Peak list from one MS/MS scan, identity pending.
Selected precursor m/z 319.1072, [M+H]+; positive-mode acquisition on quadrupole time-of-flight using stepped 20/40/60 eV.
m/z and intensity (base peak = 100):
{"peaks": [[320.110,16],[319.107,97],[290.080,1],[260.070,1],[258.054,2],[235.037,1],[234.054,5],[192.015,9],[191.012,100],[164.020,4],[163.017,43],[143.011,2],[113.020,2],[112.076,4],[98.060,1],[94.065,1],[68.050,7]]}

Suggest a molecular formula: C14H14F4N2O2. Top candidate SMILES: O=C(c1cccc(C(F)(F)F)c1F)N1CCOC2CNCC21.
